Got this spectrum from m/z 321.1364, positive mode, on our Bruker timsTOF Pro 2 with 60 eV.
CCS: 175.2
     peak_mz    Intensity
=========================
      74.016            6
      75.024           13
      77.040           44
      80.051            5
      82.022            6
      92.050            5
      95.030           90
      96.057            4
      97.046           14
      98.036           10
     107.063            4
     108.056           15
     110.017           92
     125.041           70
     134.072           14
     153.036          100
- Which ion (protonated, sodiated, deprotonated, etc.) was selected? [M+H]+
- Monoisotopic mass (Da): 320.1285
- What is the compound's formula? C15H17FN4O3
- Groups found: amide, methoxy, benzene ring, aryl fluoride
- Resolved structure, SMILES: COc1cccc(C(=O)NCC2CCC(c3ncn[nH]3)O2)c1F
